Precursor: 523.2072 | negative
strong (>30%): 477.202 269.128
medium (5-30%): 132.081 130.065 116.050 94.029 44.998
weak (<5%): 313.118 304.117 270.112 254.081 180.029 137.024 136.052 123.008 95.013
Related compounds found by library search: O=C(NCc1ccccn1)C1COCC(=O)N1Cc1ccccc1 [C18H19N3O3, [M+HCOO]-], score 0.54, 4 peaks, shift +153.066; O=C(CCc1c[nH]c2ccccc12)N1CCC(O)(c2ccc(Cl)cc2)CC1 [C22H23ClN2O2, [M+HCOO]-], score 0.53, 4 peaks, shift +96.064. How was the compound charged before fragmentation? [M+HCOO]-. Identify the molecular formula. C27H30N2O6. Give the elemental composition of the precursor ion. C28H31N2O8-. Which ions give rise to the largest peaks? 477.202 C27H29N2O6-, 269.128 C16H17N2O2-, 137.024 C7H5O3-, 132.081 C9H10N-, 130.065 C9H8N-, 123.008 C6H3O3-, 116.050 C8H6N-, 94.029 C5H4NO-. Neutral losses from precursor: CH2O2 (formic acid from the adduct) to 477.202. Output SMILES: COc1ccc(CCNC(=O)COc2coc(CN3c4ccccc4CC3C)cc2=O)cc1OC. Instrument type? Orbitrap ID-X, MSn scans merged into one pseudo-MS2. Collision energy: NCE 15/20/40/60 merged.
